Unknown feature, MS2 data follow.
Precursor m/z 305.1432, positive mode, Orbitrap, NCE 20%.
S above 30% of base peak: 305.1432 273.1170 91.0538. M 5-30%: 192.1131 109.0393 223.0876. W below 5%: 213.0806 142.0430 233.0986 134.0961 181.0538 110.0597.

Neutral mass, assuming [M+H]+: 305.1432 - 1.0073 = 304.1359 Da.
Q: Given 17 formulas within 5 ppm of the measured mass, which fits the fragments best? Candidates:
C15H20N4OS +0.5 ppm, 95%
C14H22ClFN2O2 +1.8 ppm, 83%
C13H22FN2O3P +2.4 ppm, 83%
C12H21FN4O2S -3.3 ppm, 92%
C12H18F2N4O3 +4.0 ppm, 95%
Coverage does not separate C15H20N4OS from C12H18F2N4O3; the formula is C15H20N4OS (+0.5 ppm, RDBE 8).
Diagnostic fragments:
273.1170 C14H17N4S+, loss of methanol (CH4O)
213.0806 C8H13N4OS+, loss of toluene (C7H8)
142.0430 C5H8N3S+, loss of C10H13NO
134.0961 C9H12N+, loss of C6H9N3OS
91.0538 C7H7+, loss of C8H14N4OS; benzyl/tropylium
Portions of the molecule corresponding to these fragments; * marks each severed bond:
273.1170 *Cc1nsc(N2CCN(Cc3ccccc3)CC2)n1
213.0806 *N1CCN(c2nc(COC)ns2)CC1
91.0538 *Cc1ccccc1
Our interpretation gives 1-benzyl-4-[3-(methoxymethyl)-1,2,4-thiadiazol-5-yl]piperazine (C15H20N4OS): c1ccccc1CN1CCN(c2nc(COC)ns2)CC1
